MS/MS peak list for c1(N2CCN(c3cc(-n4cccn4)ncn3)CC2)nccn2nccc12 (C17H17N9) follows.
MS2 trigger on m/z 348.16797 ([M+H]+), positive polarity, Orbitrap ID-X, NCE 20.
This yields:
MEDIUM, 5 to 30% | 161.08201 188.09290
LARGE, over 30% | 348.16745
